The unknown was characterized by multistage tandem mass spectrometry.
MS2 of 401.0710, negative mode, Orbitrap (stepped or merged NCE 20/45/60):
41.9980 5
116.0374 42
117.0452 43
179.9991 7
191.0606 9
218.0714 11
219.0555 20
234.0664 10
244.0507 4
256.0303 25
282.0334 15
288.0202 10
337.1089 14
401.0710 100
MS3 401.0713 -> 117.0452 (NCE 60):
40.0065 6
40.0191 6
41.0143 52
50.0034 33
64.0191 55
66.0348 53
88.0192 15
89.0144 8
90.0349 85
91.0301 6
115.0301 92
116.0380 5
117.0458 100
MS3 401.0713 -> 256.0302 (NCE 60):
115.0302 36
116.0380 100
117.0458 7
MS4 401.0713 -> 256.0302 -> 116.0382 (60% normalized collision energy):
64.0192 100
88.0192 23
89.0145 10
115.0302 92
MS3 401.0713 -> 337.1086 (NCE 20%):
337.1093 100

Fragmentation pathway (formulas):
C21H13N4O3S- -(C14H8N2O3S)-> C7H5N2-
C21H13N4O3S- -(C8H5N2O)-> C13H8N2O2S- -(C6H4O2S)-> C7H4N2-
What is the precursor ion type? [M-H]-
Chemical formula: C21H14N4O3S
Resolved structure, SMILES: N#Cc1ccc(NS(=O)(=O)c2cccc(-c3nc(-c4ccccc4)no3)c2)cc1
Which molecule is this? N-(4-CYANOPHENYL)-3-(3-PHENYL-1,2,4-OXADIAZOL-5-YL)BENZENE-1-SULFONAMIDE
